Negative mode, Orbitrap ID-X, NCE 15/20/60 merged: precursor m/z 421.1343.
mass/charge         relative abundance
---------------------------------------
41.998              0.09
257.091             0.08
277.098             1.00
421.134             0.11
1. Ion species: [M+Cl]-
2. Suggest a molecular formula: C21H23FN2O4
3. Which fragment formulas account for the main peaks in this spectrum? 277.098 C17H13N2O2-, 41.998 CNO-
4. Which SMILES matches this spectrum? c1(CC(NC(=O)OCc2ccccc2)C(=O)NC(C)C(=O)CF)ccccc1
